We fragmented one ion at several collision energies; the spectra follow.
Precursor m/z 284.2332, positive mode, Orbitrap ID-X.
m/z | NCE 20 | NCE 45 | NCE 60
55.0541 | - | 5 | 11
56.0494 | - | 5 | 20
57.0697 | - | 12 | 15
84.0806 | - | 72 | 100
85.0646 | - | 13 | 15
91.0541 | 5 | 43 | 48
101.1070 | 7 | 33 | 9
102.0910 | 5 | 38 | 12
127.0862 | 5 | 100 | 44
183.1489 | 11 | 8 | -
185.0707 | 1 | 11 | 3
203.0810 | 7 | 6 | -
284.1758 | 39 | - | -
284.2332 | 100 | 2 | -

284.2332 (C15H30N3O2+) is most intense at low collision energy but is overtaken by 84.0806 (C5H10N+) at high collision energy.
Adduct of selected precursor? [M+H]+
Top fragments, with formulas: 183.1489 C10H19N2O+; 127.0862 C6H11N2O+; 102.0910 C5H12NO+; 101.1070 C5H13N2+; 85.0646 C5H9O+; 84.0806 C5H10N+; 57.0697 C4H9+; 56.0494 C3H6N+
Formula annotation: C15H29N3O2
Resolved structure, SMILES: CC(C)(C)N1CCC(NC(=O)NCC2CCCO2)CC1
